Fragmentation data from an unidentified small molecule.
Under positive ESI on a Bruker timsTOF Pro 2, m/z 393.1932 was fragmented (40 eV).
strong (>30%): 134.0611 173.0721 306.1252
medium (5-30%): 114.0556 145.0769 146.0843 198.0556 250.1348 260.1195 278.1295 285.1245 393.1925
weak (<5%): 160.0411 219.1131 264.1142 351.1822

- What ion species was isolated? [M+H]+
- what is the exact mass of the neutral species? 392.1848
- What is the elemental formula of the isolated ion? C22H25N4O3+
- Which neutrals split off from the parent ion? C4H9NO (morpholine) to 306.1252
- Molecular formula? C22H24N4O3
- Anyone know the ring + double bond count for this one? 13
- Substructure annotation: amide; aniline nitrogen; benzene ring; pyridine; morpholine; pyrimidine
- SMILES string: Cc1cc(C(=O)N2CCOCC2)ccc1NCc1cc(=O)n2cccc(C)c2n1
